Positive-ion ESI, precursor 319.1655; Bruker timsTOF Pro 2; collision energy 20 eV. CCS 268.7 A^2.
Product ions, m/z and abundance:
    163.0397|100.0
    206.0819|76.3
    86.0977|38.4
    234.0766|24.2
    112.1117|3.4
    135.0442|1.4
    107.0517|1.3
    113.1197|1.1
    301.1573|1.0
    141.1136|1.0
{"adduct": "[M+H]+", "neutral_mass": "318.1580", "fragments": "234.0766 C12H12NO4+, 206.0819 C11H12NO3+, 163.0397 C9H7O3+, 112.1117 C7H14N+, 86.0977 C5H12N+", "formula": "C17H22N2O4", "smiles": "COC(=O)c1ccc(C(=O)NC(C)C(=O)NC2CCCC2)cc1"}
